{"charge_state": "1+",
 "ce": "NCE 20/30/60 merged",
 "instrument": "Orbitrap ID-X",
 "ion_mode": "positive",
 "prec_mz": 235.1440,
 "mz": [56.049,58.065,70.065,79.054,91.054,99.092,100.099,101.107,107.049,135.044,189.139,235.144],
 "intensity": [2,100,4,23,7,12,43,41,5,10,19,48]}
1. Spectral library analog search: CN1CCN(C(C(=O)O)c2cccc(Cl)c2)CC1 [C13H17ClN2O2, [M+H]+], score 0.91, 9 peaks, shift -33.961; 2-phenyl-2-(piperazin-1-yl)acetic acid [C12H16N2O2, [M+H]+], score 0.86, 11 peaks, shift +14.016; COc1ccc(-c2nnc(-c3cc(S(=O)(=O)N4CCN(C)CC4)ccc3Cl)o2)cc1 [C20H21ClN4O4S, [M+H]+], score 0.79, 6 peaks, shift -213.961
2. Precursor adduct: [M+H]+
3. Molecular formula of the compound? C13H18N2O2
4. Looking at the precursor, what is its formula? C13H19N2O2+
5. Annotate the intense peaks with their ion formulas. 189.139 C12H17N2+, 135.044 C8H7O2+, 101.107 C5H13N2+, 100.099 C5H12N2+, 99.092 C5H11N2+, 91.054 C7H7+, 79.054 C6H7+, 58.065 C3H8N+
6. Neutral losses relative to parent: CH2O2 (formic acid (or H2O + CO)) to 189.139
7. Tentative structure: CN1CCN(C(C(=O)O)c2ccccc2)CC1
8. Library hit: 2-(4-methylpiperazin-1-yl)-2-phenylacetic acid
